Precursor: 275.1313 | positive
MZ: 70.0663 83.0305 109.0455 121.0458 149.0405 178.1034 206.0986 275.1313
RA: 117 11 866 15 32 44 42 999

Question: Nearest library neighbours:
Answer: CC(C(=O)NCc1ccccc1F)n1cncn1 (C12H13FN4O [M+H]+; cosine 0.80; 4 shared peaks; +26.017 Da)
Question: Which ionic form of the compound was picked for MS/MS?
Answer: [M+H]+
Question: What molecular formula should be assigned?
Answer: C14H15FN4O
Question: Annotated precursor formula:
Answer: C14H16FN4O+
Question: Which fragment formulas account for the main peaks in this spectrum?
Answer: 206.0986 C12H13FNO+, 178.1034 C11H13FN+, 149.0405 C9H6FO+, 109.0455 C7H6F+, 70.0663 C4H8N+
Question: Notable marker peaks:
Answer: 109.0455 = fluorobenzyl
Question: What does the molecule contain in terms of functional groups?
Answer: amide, benzene ring, aryl fluoride
Question: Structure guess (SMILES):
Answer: O=C(Cn1ccnn1)N(Cc1ccc(F)cc1)C1CC1
Question: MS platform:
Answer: Bruker timsTOF Pro 2
Question: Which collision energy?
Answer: 20 eV
